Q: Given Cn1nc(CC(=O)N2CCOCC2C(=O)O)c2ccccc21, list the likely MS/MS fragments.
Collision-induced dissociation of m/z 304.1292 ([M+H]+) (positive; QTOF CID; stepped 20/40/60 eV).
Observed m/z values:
strong (>30%): 145.0771 [C9H9N2+]
medium (5-30%): 86.0612 [C4H8NO+] 91.0554 118.0660 132.0664 [C5H10NO3+] 173.0717 [C10H9N2O+] 191.0821 258.1245 [C14H16N3O2+] 304.1303 [C15H18N3O4+]
weak (<5%): 117.0582 286.1192 [C15H16N3O3+]
CCS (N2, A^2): 169.5
